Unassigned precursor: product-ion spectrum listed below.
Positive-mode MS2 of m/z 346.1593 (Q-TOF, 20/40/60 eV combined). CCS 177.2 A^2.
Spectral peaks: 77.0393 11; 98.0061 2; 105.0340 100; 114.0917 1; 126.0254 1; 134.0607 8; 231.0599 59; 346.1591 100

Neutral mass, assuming [M+H]+: 346.1593 - 1.0073 = 345.1520 Da.
59 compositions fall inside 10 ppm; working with C18H23N3O2S (+2.7 ppm; RDBE 9).
Assigned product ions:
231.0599 C12H11N2OS+, loss of C6H13NO
134.0607 C8H8NO+, loss of C10H16N2OS
105.0340 C7H5O+, loss of C11H19N3OS; benzoyl
77.0393 C6H5+, loss of C12H19N3O2S; phenyl
Formula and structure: C18H23N3O2S; CCC1COCCN1Cc1csc(CNC(=O)c2ccccc2)n1
